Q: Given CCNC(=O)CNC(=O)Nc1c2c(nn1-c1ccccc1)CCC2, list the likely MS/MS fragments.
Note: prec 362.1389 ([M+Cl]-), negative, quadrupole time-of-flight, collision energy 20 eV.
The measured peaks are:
127.0502 100 C5H7N2O2-
127.0539 18
198.1034 29 C12H12N3-
198.1148 14
326.1615 53 C17H20N5O2-
Ion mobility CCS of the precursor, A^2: 189.5
